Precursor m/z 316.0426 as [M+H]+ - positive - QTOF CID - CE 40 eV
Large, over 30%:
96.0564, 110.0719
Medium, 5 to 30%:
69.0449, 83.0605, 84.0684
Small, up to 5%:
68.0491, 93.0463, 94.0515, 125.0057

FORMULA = C11H13N3O4S2
NAME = 3-methyl-5-[methyl(1-methyl-1H-pyrazol-4-yl)sulfamoyl]thiophene-2-carboxylic acid
SMILES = Cc1cc(S(=O)(=O)N(C)c2cnn(C)c2)sc1C(=O)O
